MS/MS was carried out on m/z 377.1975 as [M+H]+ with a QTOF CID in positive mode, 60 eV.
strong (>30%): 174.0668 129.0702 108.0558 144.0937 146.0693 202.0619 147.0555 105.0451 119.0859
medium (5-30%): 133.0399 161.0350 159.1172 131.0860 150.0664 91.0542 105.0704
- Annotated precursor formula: C22H25N4O2+
- Major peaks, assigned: 202.0619 C10H8N3O2+, 174.0668 C9H8N3O+, 147.0555 C8H7N2O+, 144.0937 C11H12+, 129.0702 C10H9+
- What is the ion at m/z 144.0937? C11H12+
- Precursor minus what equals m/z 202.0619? C12H17N
- Best-fit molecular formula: C22H24N4O2
- Give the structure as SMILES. Cc1ccc(C2CCN(C(=O)c3ccc(=O)n(-c4cnn(C)c4)c3)C2)c(C)c1
